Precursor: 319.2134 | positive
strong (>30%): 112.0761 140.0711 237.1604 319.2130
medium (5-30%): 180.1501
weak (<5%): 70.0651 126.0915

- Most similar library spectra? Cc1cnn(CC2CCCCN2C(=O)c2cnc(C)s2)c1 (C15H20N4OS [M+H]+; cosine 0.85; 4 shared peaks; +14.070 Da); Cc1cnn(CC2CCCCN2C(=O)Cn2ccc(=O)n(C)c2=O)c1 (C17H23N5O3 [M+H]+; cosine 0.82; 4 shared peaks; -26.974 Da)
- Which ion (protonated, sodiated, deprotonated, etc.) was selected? [M+H]+
- What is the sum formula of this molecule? C17H26N4O2
- Annotate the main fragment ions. 237.1604 C13H21N2O2+; 140.0711 C7H10NO2+; 112.0761 C6H10NO+
- Diagnostic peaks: 70.0651 = pyrrolinium (proline/pyrrolidine immonium)
- In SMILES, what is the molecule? CC(=O)N1CCCC1C(=O)N1CCCCC1Cn1cc(C)cn1
- Which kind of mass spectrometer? Bruker timsTOF Pro 2
- CE: 20 eV
- Collision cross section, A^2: 171.2
